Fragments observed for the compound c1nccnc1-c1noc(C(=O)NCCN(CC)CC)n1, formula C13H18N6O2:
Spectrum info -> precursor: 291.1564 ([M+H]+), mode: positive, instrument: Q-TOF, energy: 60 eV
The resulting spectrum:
over 30%: m/z 72.0815 [C4H10N+] / 79.0294 [C4H3N2+] / 100.1127 [C6H14N+] / 115.0872 [C5H11N2O+]
5 to 30%: m/z 74.0966 [C4H12N+] / 86.0970 [C5H12N+] / 87.0557 / 87.0919 [C4H11N2+] / 97.0766 [C5H9N2+] / 113.0715 [C5H9N2O+] / 121.0520 [C5H5N4+] / 143.1186 [C7H15N2O+]
up to 5%: m/z 69.9934 / 99.0555 / 120.0550 / 147.0305 [C6H3N4O+]
CCS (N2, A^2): 172.8
